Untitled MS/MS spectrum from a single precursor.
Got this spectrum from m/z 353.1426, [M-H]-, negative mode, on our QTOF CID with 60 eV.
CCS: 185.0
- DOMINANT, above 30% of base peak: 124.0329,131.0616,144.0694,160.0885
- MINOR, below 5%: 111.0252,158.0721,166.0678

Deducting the [M-H]- adduct from the precursor gives 353.1426 + 1.0073 = 354.1499 Da.
Formula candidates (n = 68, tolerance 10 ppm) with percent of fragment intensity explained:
C19H19FN4O2 +1.9 ppm, 100%
C11H18N10O4 -3.9 ppm, 100%
C22H18N4O +5.1 ppm, 100%
In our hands C19H19FN4O2 and C11H18N10O4 covered the product ions equally; we went with C19H19FN4O2 (+1.9 ppm, RDBE 12).
Reading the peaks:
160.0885 C9H10N3-, loss of C10H8FNO2
144.0694 C9H8N2-, loss of C10H10FN2O2
131.0616 C8H7N2-, loss of C11H11FN2O2
Substructures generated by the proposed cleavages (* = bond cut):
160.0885 *NCc1nc2c(C)cccc2[nH]1
144.0694 *Cc1nc2c(C)cccc2[nH]1
131.0616 *c1nc2c(C)cccc2[nH]1
The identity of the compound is Cc1cccc2[nH]c(CNC(=O)N3CCOc4cc(F)ccc4C3)nc12, formula C19H19FN4O2.
